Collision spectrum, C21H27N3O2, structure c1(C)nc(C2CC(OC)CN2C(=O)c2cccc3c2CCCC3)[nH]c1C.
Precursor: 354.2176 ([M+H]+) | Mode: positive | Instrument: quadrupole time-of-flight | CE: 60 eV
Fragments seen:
ABUNDANT [>30%] | 131.0860 [C10H11+]; 147.0924 [C9H11N2+]; 91.0548 [C7H7+]
LESS ABUNDANT [5-30%] | 159.0813 [C11H11O+]; 132.0755; 116.0627 [C9H8+]; 129.0704 [C10H9+]; 115.0548 [C9H7+]
CCS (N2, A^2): 188.8
